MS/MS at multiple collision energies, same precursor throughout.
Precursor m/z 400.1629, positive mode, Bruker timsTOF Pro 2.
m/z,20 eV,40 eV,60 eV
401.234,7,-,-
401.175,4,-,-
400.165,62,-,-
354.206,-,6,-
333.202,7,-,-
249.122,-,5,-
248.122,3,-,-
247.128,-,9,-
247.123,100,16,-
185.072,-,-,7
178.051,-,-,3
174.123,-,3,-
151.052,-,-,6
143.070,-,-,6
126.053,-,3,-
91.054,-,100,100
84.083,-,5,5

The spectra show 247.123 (C17H15N2+) as the strongest signal at low energy, with 91.054 (C7H7+) taking its place at high energy.
- How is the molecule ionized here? [M+Na]+
- MolecularFormula: C22H23N3O3
- What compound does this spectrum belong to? 3-({[(1-benzyl-3-phenyl-1H-pyrazol-4-yl)methyl]amino}methyl)oxetane-3-carboxylic acid
- Structure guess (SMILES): O=C(O)C1(CNCc2cn(Cc3ccccc3)nc2-c2ccccc2)COC1
